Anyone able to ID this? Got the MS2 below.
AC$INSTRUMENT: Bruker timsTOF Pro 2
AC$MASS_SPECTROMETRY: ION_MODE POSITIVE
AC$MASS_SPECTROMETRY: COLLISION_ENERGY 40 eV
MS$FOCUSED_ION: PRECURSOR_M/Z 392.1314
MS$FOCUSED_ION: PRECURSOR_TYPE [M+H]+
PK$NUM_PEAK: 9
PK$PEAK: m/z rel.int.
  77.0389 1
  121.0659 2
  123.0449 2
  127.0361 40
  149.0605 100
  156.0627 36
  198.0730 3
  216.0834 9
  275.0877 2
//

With [M+H]+ as the ion type, we get M = 392.1314 - 1.0073 = 391.1241.
Neutral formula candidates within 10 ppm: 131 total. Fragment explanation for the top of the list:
C15H17N7O6 +0.2 ppm, 100%
C15H25N3O5S2 +1.4 ppm, 100%
C13H17ClF3N9 -1.6 ppm, 100%
C16H21N7OS2 -2.0 ppm, 100%
C20H19F2NO5 +2.5 ppm, 100%
The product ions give C20H19F2NO5 and C15H17N7O6 the same support; formula: C20H19F2NO5 (+2.5 ppm, RDBE 11).
Fragment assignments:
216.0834 C10H12F2NO2+, loss of C10H8O3
198.0730 C10H10F2NO+, loss of C10H10O4
156.0627 C8H8F2N+, loss of C12H12O5
127.0361 C7H5F2+, loss of C13H15NO5
Parts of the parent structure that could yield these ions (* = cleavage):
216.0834 *N(CCC(=O)O)Cc1cccc(F)c1F
156.0627 *CN(*)Cc1cccc(F)c1F
127.0361 *Cc1cccc(F)c1F
Note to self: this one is O=C(O)CCN(Cc1cccc(F)c1F)C(=O)Cc1ccc2c(c1)OCCO2, C20H19F2NO5.
